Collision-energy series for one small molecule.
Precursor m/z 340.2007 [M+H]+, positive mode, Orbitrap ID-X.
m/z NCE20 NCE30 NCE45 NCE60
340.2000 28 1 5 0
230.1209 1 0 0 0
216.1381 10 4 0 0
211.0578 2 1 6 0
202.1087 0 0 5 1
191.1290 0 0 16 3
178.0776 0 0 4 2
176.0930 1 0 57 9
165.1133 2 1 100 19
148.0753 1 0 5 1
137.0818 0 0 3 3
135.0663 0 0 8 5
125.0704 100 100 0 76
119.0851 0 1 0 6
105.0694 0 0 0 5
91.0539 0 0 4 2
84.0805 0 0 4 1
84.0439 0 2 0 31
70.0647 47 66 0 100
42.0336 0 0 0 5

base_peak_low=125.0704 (C6H9N2O+); base_peak_high=70.0647 (C4H8N+)
1. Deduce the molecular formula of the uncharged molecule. C20H25N3O2
2. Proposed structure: Cc1cccc(CCC(=O)N2CCC(Oc3cc(C)nc(C)n3)C2)c1
